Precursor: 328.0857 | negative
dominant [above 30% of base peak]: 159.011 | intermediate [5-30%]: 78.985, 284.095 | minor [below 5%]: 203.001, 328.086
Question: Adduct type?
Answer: [M-H]-
Question: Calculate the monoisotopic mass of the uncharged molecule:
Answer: 329.0933
Question: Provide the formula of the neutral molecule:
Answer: C14H19NO6S
Question: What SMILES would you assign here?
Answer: Cc1oc(C(=O)N2CCCCC2CC(=O)O)cc1S(C)(=O)=O
Question: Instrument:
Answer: Orbitrap ID-X
Question: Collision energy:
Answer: 30% (normalized)
